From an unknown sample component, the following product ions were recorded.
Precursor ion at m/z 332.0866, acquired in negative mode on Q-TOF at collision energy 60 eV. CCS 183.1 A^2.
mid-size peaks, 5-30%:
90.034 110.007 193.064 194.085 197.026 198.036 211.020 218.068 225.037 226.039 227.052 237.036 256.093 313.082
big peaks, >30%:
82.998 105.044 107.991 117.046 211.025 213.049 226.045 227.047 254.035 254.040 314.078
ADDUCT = [M-H]-
NEUTRAL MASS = 333.0936
PRECURSOR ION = C19H14N3OS-
FORMULA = C19H15N3OS
SMILES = Cc1ccc2nc(-c3cccs3)c(NC(=O)c3ccccc3)n2c1
